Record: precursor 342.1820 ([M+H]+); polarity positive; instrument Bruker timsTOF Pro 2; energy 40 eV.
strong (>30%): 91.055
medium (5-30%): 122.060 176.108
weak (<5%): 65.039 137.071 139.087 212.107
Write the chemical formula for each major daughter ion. 176.108 C11H14NO+, 122.060 C7H8NO+, 91.055 C7H7+. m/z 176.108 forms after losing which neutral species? C8H10N2O2. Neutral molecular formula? C19H23N3O3. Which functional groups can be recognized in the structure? amide; methoxy; tertiary amine; benzene ring; pyridine; morpholine. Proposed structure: COc1cccc(CNC(=O)C2CN(Cc3ccccc3)CCO2)n1.
